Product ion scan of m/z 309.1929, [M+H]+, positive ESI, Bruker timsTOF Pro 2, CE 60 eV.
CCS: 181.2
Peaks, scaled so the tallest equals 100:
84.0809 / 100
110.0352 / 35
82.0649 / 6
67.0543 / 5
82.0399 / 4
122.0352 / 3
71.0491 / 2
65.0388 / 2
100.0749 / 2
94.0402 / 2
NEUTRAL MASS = 308.1848
FORMULA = C15H24N4O3
SMILES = C1CN(C(=O)CCC)CCC1n1cnc(C(=O)OCC)c1N
